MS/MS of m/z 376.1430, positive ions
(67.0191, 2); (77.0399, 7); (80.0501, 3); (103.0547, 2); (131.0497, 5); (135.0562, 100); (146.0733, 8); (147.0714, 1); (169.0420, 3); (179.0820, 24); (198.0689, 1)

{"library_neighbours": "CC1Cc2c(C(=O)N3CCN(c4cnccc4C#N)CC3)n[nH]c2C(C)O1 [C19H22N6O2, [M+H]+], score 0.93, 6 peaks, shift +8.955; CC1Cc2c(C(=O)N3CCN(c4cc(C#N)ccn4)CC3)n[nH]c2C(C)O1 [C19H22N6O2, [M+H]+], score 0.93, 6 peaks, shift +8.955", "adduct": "[M+H]+", "formula": "C19H22ClN3O3", "groups": "amide, methoxy, benzene ring, pyrazole, aryl chloride", "smiles": "COc1cc2c(cc1Cl)CN(C(=O)c1n[nH]c3c1CC(C)OC3C)CC2", "instrument": "Bruker timsTOF Pro 2", "collision_energy": "60 eV", "ccs": "192.8"}
